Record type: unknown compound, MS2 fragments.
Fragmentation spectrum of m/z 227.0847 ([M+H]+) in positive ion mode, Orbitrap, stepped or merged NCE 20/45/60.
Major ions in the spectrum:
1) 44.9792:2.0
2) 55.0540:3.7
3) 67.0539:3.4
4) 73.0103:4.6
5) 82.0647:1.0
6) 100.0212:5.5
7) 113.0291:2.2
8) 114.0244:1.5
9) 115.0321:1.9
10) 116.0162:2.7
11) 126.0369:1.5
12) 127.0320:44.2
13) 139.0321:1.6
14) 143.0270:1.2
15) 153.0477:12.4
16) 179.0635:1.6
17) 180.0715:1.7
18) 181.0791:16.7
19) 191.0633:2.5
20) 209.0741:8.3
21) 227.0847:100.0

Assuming [M+H]+, subtracting the adduct gives 227.0847 - 1.0073 = 226.0774 Da for the neutral.
With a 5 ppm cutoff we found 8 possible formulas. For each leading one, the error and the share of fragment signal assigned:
C10H14N2O2S -0.8 ppm, 100%
C9H16ClFO3 +1.0 ppm, 53%
C8H8F2N6 -1.9 ppm, 7%
C5H15ClN6S +3.0 ppm, 22%
C7H12F2N2O4 +4.0 ppm, 7%
Peak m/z 100.0212 is consistent with C4H6NS+, a subformula of C10H14N2O2S but not of C9H16ClFO3.
In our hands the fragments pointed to C10H14N2O2S: -0.8 ppm, RDBE 5.
Assign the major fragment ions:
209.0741 C10H13N2OS+, loss of water (H2O)
181.0791 C9H13N2S+, loss of formic acid (or H2O + CO) (CH2O2)
153.0477 C7H9N2S+, loss of C3H6O2
127.0320 C5H7N2S+, loss of C5H8O2
100.0212 C4H6NS+, loss of C6H9NO2
Fragment-to-structure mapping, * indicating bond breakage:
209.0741 *C(=O)C1CCN(c2nc(C)cs2)CC1
181.0791 *C1CCN(c2nc(C)cs2)CC1
100.0212 *c1nc(C)cs1
Structure: Cc1csc(N2CCC(C(=O)O)CC2)n1 (C10H14N2O2S).
